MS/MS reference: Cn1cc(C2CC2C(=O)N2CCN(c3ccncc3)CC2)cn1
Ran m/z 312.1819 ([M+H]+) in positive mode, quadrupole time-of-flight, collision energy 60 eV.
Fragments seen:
# TALL (30-100%)
80.0495 [C5H6N+] 93.0574 [C6H7N+] 94.0652 [C6H8N+] 95.0621 [C5H7N2+] 107.0608 [C6H7N2+] 121.0764 [C7H9N2+] 122.0605 [C7H8NO+]
# MEDIUM (5-30%)
77.0389 79.0418 [C5H5N+] 93.0451 [C5H5N2+] 105.0449 [C6H5N2+] 106.0525 [C6H6N2+]
